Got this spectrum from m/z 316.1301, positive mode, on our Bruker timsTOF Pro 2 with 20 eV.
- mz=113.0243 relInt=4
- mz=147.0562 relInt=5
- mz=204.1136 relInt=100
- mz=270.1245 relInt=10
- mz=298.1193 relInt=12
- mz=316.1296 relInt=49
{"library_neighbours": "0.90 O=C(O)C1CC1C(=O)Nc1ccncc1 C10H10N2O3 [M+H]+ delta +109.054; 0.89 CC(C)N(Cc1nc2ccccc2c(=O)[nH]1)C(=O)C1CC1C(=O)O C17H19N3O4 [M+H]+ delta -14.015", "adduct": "[M+H]+", "formula": "C16H17N3O4", "fragments": "298.1193 C16H16N3O3+; 270.1245 C15H16N3O2+; 204.1136 C11H14N3O+; 147.0562 C8H7N2O+; 113.0243 C5H5O3+", "rdbe": "10", "smiles": "CCN(Cc1nc2ccccc2c(=O)[nH]1)C(=O)C1CC1C(=O)O"}
